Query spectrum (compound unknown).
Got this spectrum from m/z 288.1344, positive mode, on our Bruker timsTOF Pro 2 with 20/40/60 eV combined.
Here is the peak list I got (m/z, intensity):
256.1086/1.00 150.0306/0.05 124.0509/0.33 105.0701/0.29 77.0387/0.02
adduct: [M+H]+
precursor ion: C15H18N3O3+
neutral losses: CH4O (methanol) to 256.1086
diagnostic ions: 77.0387 = phenyl
formula: C15H17N3O3
rdbe: 9
groups: ester; amide; methoxy; benzene ring; pyrazole
smiles: COC(=O)c1cc(NC(=O)Cc2ccccc2C)n(C)n1
